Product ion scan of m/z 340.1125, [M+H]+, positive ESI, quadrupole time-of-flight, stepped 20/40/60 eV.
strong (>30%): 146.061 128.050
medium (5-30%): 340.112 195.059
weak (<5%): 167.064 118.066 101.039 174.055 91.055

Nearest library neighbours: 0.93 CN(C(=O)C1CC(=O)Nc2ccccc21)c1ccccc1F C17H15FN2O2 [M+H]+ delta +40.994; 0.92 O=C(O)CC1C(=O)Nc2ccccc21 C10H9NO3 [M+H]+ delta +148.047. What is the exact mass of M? 339.1041. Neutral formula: C18H17N3O2S. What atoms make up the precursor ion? C18H18N3O2S+. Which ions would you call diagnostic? 91.055 = benzyl/tropylium. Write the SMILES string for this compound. N#Cc1c(NC(=O)C2CC(=O)Nc3ccccc32)sc(C)c1CC.
